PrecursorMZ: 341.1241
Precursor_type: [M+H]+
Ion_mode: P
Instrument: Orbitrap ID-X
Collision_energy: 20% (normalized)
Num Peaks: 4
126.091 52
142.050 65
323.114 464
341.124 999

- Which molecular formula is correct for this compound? C17H16N4O4
- Main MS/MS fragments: 323.114 C17H15N4O3+
- Ring/double-bond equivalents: 12
- functional_groups: carboxylic acid; amide; benzene ring; pyrazole
- Translate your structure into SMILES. Cc1noc(C)c1C(=O)Nc1cccc(-n2ncc(C(=O)O)c2C)c1
